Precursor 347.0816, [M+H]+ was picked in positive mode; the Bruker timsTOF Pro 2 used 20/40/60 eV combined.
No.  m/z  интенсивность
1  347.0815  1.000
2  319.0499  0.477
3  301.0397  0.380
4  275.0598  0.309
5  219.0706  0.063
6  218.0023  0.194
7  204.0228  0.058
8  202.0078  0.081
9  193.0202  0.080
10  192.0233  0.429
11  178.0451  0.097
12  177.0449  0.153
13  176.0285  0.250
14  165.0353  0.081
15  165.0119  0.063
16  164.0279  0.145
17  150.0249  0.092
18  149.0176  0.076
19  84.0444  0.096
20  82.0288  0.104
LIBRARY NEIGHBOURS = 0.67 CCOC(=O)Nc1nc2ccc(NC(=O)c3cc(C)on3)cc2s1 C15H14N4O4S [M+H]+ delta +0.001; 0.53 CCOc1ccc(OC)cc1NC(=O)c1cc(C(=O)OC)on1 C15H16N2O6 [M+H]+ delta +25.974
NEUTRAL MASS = 346.0736
CANDIDATE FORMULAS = C15H12ClFN6O (-0.6 ppm), C15H14N4O4S (+2.2 ppm), C11H19FO9S (+2.7 ppm), C18H10F4N2O (+4.0 ppm), C9H17Cl2FN6O3 (+5.8 ppm); 112 CHNOPSFCl formulas within 10 ppm
FORMULA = C15H14N4O4S
FRAGMENTS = 319.0499 C13H11N4O4S+; 301.0397 C13H9N4O3S+; 275.0598 C12H11N4O2S+; 192.0233 C8H6N3OS+; 176.0285 C8H6N3S+
SMILES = n1oc(C(=O)Nc2ccc3nc(NC(=O)OCC)sc3c2)cc1C
